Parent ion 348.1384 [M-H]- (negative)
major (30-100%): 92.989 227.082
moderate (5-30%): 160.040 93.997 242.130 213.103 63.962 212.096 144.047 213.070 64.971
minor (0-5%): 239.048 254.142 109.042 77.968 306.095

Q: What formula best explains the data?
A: C17H23N3O3S
Q: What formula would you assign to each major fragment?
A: 213.103 C13H13N2O-, 212.096 C13H12N2O-, 93.997 CH4NO2S-, 92.989 CH3NO2S-, 63.962 O2S-
Q: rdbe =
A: 8
Q: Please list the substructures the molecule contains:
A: amide, sulfonamide, benzene ring
Q: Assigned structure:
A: CNS(=O)(=O)Cc1cccc(CNC(=O)c2cccn2C(C)C)c1
Q: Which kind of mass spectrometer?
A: Bruker timsTOF Pro 2
Q: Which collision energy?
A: 40 eV
Q: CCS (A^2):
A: 179.2
